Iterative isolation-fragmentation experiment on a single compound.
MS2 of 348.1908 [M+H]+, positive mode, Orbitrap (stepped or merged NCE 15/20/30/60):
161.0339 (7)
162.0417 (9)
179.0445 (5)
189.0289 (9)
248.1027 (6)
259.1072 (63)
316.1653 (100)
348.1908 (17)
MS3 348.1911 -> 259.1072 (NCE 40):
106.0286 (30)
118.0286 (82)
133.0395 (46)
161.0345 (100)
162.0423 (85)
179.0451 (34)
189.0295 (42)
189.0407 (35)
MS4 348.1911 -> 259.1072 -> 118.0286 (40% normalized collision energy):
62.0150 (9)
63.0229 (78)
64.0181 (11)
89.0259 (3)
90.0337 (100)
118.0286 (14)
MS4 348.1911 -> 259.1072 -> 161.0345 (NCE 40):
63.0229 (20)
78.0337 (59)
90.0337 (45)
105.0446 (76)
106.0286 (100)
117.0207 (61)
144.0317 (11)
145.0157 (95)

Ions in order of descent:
C18H26N3O4+ -(C4H11NO)-> C14H15N2O3+ -(C6H10O)-> C8H5N2O2+
{"formula": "C18H25N3O4", "smiles": "CCCCCn1c(=O)[nH]c2cc(C(=O)NCCCOC)ccc2c1=O", "name": "N-(3-methoxypropyl)-2,4-dioxo-3-pentyl-1,2,3,4-tetrahydroquinazoline-7-carboxamide"}
